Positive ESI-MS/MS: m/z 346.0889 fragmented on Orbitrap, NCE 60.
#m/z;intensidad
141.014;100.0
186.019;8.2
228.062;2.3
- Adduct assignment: [M+H]+
- Elemental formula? C18H13F2NO4
- What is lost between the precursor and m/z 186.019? C8H10F2O
- Annotated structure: CCOC(=O)c1oc2ccccc2c1NC(=O)c1c(F)cccc1F
